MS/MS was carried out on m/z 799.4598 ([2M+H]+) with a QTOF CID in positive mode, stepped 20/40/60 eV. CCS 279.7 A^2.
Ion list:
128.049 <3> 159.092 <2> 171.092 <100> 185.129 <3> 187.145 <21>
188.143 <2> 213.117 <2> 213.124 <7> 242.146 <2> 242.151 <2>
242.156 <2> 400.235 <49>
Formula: C21H29N5O3
Smiles: Cc1nn(-c2ccccc2)cc1CNC(=O)N1CCCC(O)(CC(=O)N(C)C)C1
